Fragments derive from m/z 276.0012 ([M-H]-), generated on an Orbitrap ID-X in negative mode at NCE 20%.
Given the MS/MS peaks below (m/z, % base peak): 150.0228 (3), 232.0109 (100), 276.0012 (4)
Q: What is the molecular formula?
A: C9H11NO5S2
Q: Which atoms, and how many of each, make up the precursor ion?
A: C9H10NO5S2-
Q: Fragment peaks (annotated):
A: 232.0109 C8H10NO3S2-
Q: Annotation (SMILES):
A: O=C(O)c1ccc(S(=O)(=O)N2CCOCC2)s1
